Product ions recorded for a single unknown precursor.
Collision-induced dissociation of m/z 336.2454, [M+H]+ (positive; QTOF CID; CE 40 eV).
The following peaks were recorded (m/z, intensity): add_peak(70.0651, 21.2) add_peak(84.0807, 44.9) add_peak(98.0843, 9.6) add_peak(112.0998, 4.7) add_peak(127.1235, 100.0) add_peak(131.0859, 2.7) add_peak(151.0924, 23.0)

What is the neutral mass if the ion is [M+H]+? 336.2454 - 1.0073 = 335.2381 Da.
Mass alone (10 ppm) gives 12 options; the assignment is C19H30FN3O, error +2.5 ppm, RDBE 6.
Explaining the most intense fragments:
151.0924 C10H12F+, loss of C9H19N3O
127.1235 C7H15N2+, loss of C12H16FNO
112.0998 C6H12N2+, loss of C13H19FNO
98.0843 C5H10N2+, loss of C14H21FNO
84.0807 C5H10N+, loss of C14H21FN2O
70.0651 C4H8N+, loss of C15H23FN2O
Give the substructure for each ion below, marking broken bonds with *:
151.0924 *C(C)c1cc(C)c(F)c(C)c1
127.1235 *CN1CCN(CC)CC1
112.0998 *N1CCN(CC)CC1
These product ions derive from CCN1CCN(CCC(=O)NC(C)c2cc(C)c(F)c(C)c2)CC1, molecular formula C19H30FN3O.
